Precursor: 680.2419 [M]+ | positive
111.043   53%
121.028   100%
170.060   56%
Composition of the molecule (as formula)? C44H32N4O4. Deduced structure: Oc1cccc(-c2c3nc(c(-c4cccc(O)c4)c4ccc([nH]4)c(-c4cccc(O)c4)c4nc(c(-c5cccc(O)c5)c5ccc2[nH]5)CC4)C=C3)c1. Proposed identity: Temoporfin. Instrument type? Orbitrap ID-X. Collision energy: 60% (normalized).
